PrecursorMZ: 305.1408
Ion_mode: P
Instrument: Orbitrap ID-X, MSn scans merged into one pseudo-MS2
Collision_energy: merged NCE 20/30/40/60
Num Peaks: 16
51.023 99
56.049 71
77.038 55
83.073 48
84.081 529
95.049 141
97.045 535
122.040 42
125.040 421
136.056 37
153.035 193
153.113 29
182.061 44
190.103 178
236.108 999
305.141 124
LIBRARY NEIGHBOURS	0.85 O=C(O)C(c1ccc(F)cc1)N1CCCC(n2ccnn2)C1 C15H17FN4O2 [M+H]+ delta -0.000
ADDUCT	[M+H]+
FORMULA	C15H17FN4O2
FRAGMENTS	236.108 C13H15FNO2+, 153.035 C8H6FO2+, 125.040 C7H6FO+, 97.045 C6H6F+, 84.081 C5H10N+
RDBE	9
GROUPS	carboxylic acid; tertiary amine; benzene ring; piperidine; aryl fluoride
SMILES	O=C(O)C(c1ccccc1F)N1CCCC(n2cncn2)C1
